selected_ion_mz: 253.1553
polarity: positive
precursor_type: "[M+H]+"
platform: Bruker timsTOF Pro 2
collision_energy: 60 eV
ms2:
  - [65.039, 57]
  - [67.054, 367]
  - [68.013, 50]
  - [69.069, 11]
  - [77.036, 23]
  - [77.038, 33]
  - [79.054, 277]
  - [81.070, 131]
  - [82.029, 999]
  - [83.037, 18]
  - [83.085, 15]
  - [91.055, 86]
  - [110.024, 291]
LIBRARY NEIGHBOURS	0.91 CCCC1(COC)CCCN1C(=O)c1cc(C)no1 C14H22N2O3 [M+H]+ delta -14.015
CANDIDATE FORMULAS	C13H20N2O3 (+2.5 ppm), C11H25O4P (-4.1 ppm), C12H25ClO3 (-4.8 ppm), C8H21ClN6O (+5.9 ppm); 10 CHNOPSFCl formulas within 10 ppm
FORMULA	C13H20N2O3
FRAGMENTS	110.024 C5H4NO2+, 82.029 C4H4NO+, 67.054 C5H7+
RDBE	5
SMILES	O=C(Cc1ccon1)NC1CCCCCC1CO
NAME	N-[2-(hydroxymethyl)cycloheptyl]-2-(1,2-oxazol-3-yl)acetamide
